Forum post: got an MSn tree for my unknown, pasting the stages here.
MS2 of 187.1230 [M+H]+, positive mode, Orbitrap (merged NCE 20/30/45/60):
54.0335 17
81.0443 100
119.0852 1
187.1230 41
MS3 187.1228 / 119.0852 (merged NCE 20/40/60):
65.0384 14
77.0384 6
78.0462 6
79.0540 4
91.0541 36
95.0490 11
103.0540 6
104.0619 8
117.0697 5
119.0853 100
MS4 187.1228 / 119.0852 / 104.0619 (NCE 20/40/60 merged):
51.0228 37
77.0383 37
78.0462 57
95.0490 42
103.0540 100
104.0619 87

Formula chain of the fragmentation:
C12H15N2+, minus C3H4N2 gives C9H11+, minus CH3 gives C8H8+
{"formula": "C12H14N2", "smiles": "Cc1cccc(Cc2cnc[nH]2)c1C", "name": "Detomidine"}
